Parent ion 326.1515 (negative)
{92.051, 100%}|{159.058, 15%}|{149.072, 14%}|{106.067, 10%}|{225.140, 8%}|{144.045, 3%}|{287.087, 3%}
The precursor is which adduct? [M-H]-. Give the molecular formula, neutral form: C18H21N3O3. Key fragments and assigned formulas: 225.140 C15H17N2-; 159.058 C9H7N2O-; 149.072 C8H9N2O-; 106.067 C7H8N-; 92.051 C6H6N-. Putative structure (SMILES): Cc1ncc(C(=O)O)cc1C(=O)N(C)Cc1ccccc1N(C)C. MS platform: Bruker timsTOF Pro 2. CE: 40 eV. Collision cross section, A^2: 180.7.
